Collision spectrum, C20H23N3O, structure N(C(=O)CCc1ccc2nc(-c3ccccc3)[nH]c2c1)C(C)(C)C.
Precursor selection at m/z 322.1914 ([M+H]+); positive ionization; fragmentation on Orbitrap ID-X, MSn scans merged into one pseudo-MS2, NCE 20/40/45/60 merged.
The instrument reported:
207.0917 100 C14H11N2+
180.0808 29
77.0385 28 C6H5+
266.1287 25 C16H16N3O+
104.0494 20
322.1912 17 C20H24N3O+
95.0491 14 C6H7O+
208.0996 13 C14H12N2+
249.1022 13 C16H13N2O+
221.1074 10 C15H13N2+
51.0229 9
91.0541 6 C7H7+
105.0447 5
152.0620 3
96.0443 2 C5H6NO+
78.0338 2 C5H4N+
